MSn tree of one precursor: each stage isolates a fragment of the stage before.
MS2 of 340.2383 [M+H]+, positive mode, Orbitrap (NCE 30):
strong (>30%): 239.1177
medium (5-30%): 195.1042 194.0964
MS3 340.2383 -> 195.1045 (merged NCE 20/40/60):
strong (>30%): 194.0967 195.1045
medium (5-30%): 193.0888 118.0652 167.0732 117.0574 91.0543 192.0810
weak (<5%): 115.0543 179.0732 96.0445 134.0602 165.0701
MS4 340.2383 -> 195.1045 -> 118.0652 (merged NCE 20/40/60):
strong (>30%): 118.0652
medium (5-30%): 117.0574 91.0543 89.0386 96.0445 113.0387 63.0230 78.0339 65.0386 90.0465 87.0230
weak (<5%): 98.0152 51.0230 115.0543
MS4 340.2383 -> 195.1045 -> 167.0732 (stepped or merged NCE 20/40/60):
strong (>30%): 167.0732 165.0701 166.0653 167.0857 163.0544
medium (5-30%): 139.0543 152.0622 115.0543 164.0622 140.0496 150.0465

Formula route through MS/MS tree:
C21H30N3O+ -(C7H17N2O)-> C14H13N+ -(C6H5)-> C8H8N+
C21H30N3O+ -(C7H17N2O)-> C14H13N+ -(C2H4)-> C12H9N+
Top-ranked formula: C21H29N3O. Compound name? disopyramide. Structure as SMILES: CC(C)N(CCC(C(N)=O)(c1ccccc1)c1ccccn1)C(C)C.
